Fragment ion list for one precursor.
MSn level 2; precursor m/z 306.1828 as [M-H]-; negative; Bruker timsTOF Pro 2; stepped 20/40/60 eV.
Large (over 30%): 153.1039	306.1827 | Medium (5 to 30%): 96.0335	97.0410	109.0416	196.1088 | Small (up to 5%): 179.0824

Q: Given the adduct [M-H]-, what is the neutral mass? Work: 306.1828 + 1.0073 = 307.1901 Da.
Mass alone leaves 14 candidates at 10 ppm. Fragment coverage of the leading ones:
C16H25N3O3 +1.6 ppm, 100%
C10H26N7O2P +4.9 ppm, 100%
C9H22FN9O2 +6.6 ppm, 100%
C14H24F3N3O +9.5 ppm, 100%
Parsimony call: C16H25N3O3 (+1.6 ppm, RDBE 6) beats C10H26N7O2P, which covers the fragments equally but needs more heteroatom kinds.
Subformula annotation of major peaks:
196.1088 C9H14N3O2-, loss of C7H10O
179.0824 C9H11N2O2-, loss of C7H13NO
153.1039 C8H13N2O-, loss of C8H11NO2
109.0416 C5H5N2O-, loss of C11H19NO2
97.0410 C4H5N2O-, loss of C12H19NO2
96.0335 C4H4N2O-, loss of C12H20NO2
On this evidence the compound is N-{3-hydroxyspiro[3.3]heptan-1-yl}-2-[1-(2-methylpropyl)-5-oxo-2,5-dihydro-1H-pyrazol-3-yl]acetamide (C16H25N3O3), SMILES CC(C)Cn1[nH]c(CC(=O)NC2CC(O)C23CCC3)cc1=O.
